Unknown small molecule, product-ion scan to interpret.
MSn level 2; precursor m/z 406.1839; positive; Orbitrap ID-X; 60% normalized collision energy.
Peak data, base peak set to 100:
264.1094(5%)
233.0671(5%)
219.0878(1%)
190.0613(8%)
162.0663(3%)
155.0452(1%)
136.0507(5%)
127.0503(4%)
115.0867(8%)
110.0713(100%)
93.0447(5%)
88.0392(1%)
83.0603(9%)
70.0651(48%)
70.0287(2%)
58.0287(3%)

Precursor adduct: [M+H]+. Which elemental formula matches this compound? C17H23N7O5. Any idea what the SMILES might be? CN1C(=O)CC(C(=O)NC(Cc2cnc[nH]2)C(=O)N2CCCC2C(N)=O)NC1=O. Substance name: Taltirelin.
